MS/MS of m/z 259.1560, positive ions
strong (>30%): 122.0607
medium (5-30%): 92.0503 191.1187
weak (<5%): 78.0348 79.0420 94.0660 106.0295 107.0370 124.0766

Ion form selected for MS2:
[M+H]+
What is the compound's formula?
C14H18N4O
Loss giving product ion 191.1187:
C3H4N2
Proposed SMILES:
COc1cncc(CN2CCCC2c2ncc[nH]2)c1
Instrument:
Bruker timsTOF Pro 2
Energy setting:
40 eV
Collision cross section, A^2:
159.0
